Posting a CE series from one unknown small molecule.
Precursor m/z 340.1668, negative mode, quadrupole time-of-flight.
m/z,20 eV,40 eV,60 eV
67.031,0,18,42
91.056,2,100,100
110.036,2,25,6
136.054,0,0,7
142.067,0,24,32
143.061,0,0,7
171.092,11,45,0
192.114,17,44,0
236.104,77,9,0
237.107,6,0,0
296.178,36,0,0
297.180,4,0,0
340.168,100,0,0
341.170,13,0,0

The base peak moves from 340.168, C19H22N3O3-, at the lowest energy to 91.056, C7H7-, at the highest.
1. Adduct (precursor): [M-H]-
2. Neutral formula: C19H23N3O3
3. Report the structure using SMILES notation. CC1CCC(C(=O)O)CN1C(=O)c1ccn(CCc2ccccc2)n1
